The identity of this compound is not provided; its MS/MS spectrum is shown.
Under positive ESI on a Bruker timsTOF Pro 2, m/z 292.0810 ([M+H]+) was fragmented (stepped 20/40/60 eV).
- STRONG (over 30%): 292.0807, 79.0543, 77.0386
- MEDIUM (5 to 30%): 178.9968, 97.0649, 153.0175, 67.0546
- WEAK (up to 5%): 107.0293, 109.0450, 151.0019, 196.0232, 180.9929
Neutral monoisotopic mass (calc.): 291.0729
Identify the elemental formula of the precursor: C15H15FNO2S+
Which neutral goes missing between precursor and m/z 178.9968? C6H11NO
Do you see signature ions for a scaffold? 109.0450 = fluorobenzyl; 77.0386 = phenyl
Candidate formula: C15H14FNO2S
What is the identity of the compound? 5-fluoro-N-[(1S,2R,4R)-7-oxabicyclo[2.2.1]heptan-2-yl]-1-benzothiophene-2-carboxamide
Suggested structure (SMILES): O=C(NC1CC2CCC1O2)c1cc2cc(F)ccc2s1
